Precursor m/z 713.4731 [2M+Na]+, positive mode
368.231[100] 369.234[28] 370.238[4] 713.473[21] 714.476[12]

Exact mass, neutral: 345.2416
Elemental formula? C20H31N3O2
Give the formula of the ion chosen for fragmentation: C40H62N6NaO4+
Can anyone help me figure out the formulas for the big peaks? 368.231 C20H31N3NaO2+
MS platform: Bruker timsTOF Pro 2
Collision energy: 20 eV
Collision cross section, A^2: 276.8
